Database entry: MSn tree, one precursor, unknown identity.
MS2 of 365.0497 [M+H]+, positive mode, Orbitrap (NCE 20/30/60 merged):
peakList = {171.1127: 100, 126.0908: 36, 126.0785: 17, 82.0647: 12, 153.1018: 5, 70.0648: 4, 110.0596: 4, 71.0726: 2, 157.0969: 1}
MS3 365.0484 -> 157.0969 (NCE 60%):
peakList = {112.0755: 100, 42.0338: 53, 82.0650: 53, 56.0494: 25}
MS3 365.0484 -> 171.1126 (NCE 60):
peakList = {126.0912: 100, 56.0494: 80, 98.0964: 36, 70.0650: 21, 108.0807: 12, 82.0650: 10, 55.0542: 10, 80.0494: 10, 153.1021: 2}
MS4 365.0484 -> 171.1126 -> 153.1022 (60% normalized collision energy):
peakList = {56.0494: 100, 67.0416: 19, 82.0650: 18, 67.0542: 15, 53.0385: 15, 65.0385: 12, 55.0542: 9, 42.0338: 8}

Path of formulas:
C14H19Cl2N2O3S+ -(C7H6Cl2OS)-> C7H13N2O2+
C14H19Cl2N2O3S+ -(C6H4Cl2OS)-> C8H15N2O2+ -(H2O)-> C8H13N2O+
1. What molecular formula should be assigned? C14H18Cl2N2O3S
2. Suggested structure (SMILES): NC(=O)C1(O)CCCN(CC[S+]([O-])c2cc(Cl)ccc2Cl)C1
3. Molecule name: 1-[2-(2,5-dichlorobenzenesulfinyl)ethyl]-3-hydroxypiperidine-3-carboxamide
